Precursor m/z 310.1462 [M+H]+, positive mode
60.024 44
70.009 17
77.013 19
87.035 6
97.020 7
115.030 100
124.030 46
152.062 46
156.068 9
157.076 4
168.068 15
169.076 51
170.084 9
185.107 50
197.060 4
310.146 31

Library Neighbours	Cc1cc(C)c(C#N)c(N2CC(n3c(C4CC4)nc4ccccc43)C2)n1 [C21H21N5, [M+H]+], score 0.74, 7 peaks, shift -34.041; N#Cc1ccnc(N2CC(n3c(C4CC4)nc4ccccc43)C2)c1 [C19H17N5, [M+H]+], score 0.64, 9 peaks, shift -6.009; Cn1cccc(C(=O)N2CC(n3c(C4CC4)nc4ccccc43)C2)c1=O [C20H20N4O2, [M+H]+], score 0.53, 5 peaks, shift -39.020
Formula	C17H16FN5
Precursor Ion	C17H17FN5+
Fragments	185.107 C12H13N2+; 169.076 C11H9N2+; 124.030 C5H3FN3+
Smiles	Fc1cnc(N2CC(n3c(C4CC4)nc4ccccc43)C2)nc1
Instrument	Orbitrap ID-X, MSn scans merged into one pseudo-MS2
Collision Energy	stepped or merged NCE 20/30/40/60
